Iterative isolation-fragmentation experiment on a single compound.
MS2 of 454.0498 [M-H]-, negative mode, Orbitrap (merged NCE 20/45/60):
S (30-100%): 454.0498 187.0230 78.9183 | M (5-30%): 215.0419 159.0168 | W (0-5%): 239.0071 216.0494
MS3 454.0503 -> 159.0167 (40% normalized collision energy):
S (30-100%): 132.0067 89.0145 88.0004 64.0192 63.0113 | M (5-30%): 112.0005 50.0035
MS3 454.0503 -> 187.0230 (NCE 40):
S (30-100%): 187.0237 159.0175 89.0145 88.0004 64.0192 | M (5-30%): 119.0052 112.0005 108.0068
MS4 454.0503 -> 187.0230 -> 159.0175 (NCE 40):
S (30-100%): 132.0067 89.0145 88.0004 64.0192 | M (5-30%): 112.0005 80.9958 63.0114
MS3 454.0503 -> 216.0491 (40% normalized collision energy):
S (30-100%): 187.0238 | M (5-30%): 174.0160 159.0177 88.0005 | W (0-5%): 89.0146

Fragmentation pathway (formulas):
C18H16BrF3N5O- -(C12H14BrNO)-> C6H2F3N4- -(N2)-> C6H2F3N2-
C18H16BrF3N5O- -(C11H11BrO)-> C7H5F3N5-
- Predicted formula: C18H17BrF3N5O
- Top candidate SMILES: c1cc(NCC2(c3cccc(Br)c3)CCOCC2)nn2c(C(F)(F)F)nnc12
